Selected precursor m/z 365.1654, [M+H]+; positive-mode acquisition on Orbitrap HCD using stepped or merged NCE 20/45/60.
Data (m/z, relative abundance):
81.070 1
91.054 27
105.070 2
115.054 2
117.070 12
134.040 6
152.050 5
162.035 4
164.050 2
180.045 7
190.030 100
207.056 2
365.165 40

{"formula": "C22H21FN2O2", "smiles": "CC1C(Cc2ccccc2)CCN1C(=O)c1cc(F)c2[nH]c(=O)ccc2c1"}
